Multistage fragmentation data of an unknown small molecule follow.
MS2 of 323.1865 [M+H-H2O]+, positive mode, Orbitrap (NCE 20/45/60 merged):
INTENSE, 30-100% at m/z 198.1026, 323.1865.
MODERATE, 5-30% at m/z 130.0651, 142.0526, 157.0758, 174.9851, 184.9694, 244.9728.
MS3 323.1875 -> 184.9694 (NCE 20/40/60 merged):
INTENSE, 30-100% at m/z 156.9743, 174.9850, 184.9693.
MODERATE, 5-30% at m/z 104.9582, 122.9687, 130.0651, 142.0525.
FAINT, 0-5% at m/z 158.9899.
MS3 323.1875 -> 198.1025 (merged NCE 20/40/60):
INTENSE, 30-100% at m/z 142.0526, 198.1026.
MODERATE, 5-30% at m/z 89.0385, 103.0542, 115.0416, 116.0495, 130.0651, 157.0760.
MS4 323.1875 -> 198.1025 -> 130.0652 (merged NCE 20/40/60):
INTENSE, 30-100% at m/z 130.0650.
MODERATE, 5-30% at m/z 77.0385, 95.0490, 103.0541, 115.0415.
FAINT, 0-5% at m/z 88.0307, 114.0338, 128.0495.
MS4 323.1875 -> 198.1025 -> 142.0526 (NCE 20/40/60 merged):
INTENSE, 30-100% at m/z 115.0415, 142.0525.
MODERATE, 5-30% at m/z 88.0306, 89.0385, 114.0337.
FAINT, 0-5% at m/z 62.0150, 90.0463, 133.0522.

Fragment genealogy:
C19H23N4O+ -(C7H11NO)-> C12H12N3+ -(C3H4N2)-> C9H8N+
C19H23N4O+ -(C7H11NO)-> C12H12N3+ -(C3H6N)-> C9H6N2+
Q: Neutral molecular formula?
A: C19H24N4O2
Q: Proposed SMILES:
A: CC(=O)NC1(C(=O)Nc2cc(C)n(-c3ccccc3)n2)CCCCC1
